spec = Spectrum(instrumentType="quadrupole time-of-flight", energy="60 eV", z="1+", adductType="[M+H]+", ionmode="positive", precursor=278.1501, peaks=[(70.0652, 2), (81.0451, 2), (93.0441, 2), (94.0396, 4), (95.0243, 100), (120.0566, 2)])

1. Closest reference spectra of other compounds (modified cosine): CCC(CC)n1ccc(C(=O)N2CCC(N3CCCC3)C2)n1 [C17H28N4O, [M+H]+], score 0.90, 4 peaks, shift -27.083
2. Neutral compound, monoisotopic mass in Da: 277.1426
3. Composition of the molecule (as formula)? C14H19N3O3
4. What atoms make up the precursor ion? C14H20N3O3+
5. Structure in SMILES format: O=C(NC1CC(C(=O)O)C1)c1ccnn1C1CCCC1
6. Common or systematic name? (1s,3s)-3-(1-cyclopentyl-1H-pyrazole-5-amido)cyclobutane-1-carboxylic acid
